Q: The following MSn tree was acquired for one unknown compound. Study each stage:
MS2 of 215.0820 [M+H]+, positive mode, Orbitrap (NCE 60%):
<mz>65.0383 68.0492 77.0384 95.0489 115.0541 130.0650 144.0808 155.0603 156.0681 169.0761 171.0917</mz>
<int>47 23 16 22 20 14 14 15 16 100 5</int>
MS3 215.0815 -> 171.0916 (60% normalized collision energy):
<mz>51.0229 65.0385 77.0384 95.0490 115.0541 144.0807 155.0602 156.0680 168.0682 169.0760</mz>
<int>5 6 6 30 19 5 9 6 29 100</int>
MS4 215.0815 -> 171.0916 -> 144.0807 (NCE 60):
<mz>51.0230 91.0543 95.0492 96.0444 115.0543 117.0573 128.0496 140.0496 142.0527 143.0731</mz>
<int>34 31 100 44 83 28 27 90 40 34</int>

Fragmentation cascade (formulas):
C12H11N2O2+ -(CO2)-> C11H11N2+ -(CHN)-> C10H10N+
FORMULA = C12H10N2O2
SMILES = Cc1ccc(-c2ccc(C(=O)O)cc2)nn1
NAME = 4-(6-METHYLPYRIDAZIN-3-YL)BENZOIC ACID
